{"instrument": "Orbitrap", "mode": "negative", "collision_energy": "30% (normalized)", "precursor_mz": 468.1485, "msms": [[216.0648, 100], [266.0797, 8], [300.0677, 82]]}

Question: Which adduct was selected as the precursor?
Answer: [M-H]-
Question: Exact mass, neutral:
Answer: 469.1559
Question: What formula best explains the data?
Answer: C25H27NO6S
Question: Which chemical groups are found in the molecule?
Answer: ester, ketone, methoxy, benzene ring, thiophene
Question: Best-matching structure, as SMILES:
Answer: COC(=O)C1=C(C)NC2=C(C(=O)CC(c3cccs3)C2)C1c1ccc(OC)c(OC)c1OC
